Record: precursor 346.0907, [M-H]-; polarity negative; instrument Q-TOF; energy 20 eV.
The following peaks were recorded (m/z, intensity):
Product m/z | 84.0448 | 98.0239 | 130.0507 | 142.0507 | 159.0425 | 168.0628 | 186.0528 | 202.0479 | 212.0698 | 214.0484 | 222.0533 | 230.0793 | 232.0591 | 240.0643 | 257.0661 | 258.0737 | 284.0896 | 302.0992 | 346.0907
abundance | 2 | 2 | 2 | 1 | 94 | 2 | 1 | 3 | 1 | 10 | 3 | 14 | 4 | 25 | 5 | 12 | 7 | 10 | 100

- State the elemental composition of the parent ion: C15H15F3NO5-
- Assigned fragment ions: 302.0992 C14H15F3NO3-, 284.0896 C14H13F3NO2-, 240.0643 C12H9F3NO-, 232.0591 C10H9F3NO2-, 230.0793 C11H11F3NO-, 222.0533 C12H7F3N-, 214.0484 C10H7F3NO-, 159.0425 C8H6F3-
- Which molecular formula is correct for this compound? C15H16F3NO5
- RDBE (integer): 7
- Substructure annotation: carboxylic acid, amide, benzene ring, trifluoromethyl
- Proposed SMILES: O=C(O)CN(Cc1ccc(C(F)(F)F)cc1)C(=O)C1COCCO1
